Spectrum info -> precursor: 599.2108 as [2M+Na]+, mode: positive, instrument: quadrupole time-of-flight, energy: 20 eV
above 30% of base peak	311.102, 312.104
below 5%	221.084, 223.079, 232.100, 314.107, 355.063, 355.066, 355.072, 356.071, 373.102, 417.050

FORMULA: C15H16N2O4
PRECURSOR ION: C30H32N4NaO8+
SMILES: Cc1noc(C)c1CC(=O)NCc1cccc(C(=O)O)c1
NAME: 3-{[2-(3,5-dimethyl-1,2-oxazol-4-yl)acetamido]methyl}benzoic acid
